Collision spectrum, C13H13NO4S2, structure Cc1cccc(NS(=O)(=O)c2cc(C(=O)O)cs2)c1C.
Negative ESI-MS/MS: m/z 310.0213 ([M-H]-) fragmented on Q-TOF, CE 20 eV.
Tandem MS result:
* 80.9810,75 <C4HS->
* 120.0820,1000 <C8H10N->
* 184.0430,826 <C8H10NO2S->
* 202.0691,26
* 310.0210,289 <C13H12NO4S2->
Collision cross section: 167.3
